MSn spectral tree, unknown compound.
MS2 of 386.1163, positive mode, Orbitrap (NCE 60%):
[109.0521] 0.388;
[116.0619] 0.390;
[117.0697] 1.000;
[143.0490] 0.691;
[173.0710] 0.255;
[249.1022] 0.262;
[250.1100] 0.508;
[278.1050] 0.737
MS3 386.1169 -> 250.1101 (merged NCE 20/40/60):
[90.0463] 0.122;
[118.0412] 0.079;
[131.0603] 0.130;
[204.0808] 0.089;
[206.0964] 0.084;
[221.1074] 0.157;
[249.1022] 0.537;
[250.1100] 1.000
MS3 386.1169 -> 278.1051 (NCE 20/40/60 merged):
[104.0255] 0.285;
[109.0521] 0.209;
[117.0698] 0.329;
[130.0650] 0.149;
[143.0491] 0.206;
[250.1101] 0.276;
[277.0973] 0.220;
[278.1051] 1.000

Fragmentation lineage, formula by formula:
C19H20N3O4S+ -(C2H6NO2S)-> C17H14N2O2+
Q: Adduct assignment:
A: [M+H]+
Q: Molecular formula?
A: C19H19N3O4S
Q: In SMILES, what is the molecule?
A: CN(C)S(=O)(=O)c1ccc(C(=O)NCc2ccnc(-c3ccco3)c2)cc1
